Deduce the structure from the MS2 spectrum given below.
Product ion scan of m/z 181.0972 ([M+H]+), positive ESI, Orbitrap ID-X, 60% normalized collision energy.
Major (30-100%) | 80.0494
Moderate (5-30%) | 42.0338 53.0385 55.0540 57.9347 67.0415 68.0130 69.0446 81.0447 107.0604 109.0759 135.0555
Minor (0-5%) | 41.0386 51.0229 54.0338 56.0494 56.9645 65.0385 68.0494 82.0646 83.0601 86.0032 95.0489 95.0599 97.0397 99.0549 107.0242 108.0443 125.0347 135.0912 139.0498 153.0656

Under [M+H]+, neutral M equals 181.0972 - 1.0073 = 180.0899 Da.
Which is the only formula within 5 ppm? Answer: C9H12N2O2 (+0.3 ppm, RDBE 5).
The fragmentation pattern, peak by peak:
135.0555 C7H7N2O+, loss of C2H6O
109.0759 C6H9N2+, loss of C3H4O2
107.0604 C6H7N2+, loss of C3H6O2
81.0447 C4H5N2+, loss of C5H8O2
80.0494 C5H6N+, loss of C4H7NO2
69.0446 C3H5N2+, loss of C6H8O2
41.0386 C3H5+, loss of C6H8N2O2
Substructures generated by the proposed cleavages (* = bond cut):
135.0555 *C(=O)c1cn(*)nc1C1CC1
109.0759 *c1cn(*)nc1C1CC1
107.0604 *c1cn(*)nc1C1CC1
Output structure CCn1cc(C(=O)O)c(C2CC2)n1, formula C9H12N2O2.
